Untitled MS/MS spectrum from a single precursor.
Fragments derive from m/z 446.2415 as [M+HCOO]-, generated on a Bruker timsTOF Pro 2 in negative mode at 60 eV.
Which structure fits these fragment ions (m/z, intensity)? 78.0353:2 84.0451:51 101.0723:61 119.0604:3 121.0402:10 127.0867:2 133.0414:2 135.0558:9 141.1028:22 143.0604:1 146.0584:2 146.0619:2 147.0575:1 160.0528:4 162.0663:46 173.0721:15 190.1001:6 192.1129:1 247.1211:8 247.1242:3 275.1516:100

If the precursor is [M+HCOO]-, then M = 446.2415 - 44.9982 = 401.2433 Da.
46 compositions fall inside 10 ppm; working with C21H31N5O3 (+1.5 ppm; RDBE 9).
Working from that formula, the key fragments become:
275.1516 C14H19N4O2-, loss of C8H13NO3
247.1211 C12H15N4O2-, loss of C10H17NO3
173.0721 C10H9N2O-, loss of C12H23N3O4
162.0663 C8H8N3O-, loss of C14H24N2O4
141.1028 C7H13N2O-, loss of C15H19N3O4
135.0558 C7H7N2O-, loss of C15H25N3O4
121.0402 C6H5N2O-, loss of C16H27N3O4
101.0723 C4H9N2O-, loss of C18H23N3O4
84.0451 C4H6NO-, loss of C18H26N4O4
Identified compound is 4-[(cyclohexylcarbamoyl)amino]-N-[1-(pyridine-2-carbonyl)pyrrolidin-3-yl]butanamide; C21H31N5O3; O=C(CCCNC(=O)NC1CCCCC1)NC1CCN(C(=O)c2ccccn2)C1
